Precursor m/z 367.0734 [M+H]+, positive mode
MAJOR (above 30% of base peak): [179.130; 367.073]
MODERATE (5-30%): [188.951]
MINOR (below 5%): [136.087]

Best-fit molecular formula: C16H16Cl2N4O2
Annotate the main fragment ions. 188.951 C7H3Cl2O2+; 179.130 C9H15N4+; 136.087 C7H10N3+
Structure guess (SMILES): Cc1nccnc1N1CCN(C(=O)c2c(O)cc(Cl)cc2Cl)CC1
Instrument: Bruker timsTOF Pro 2
CE: 20 eV
CCS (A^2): 177.5
